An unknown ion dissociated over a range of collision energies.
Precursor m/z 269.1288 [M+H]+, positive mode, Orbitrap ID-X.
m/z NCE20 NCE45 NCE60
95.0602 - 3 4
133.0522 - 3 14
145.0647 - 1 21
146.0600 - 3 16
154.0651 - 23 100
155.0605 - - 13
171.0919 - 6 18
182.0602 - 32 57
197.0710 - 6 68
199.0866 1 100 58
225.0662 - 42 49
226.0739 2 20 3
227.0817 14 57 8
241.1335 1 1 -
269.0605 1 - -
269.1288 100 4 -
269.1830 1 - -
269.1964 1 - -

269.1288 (C16H17N2O2+) is most intense at low collision energy but is overtaken by 154.0651 (C11H8N+) at high collision energy.
Question: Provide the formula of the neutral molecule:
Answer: C16H16N2O2
Question: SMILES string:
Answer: CC(C)Oc1ccccc1-c1cnc2c(c1)CC(=O)N2
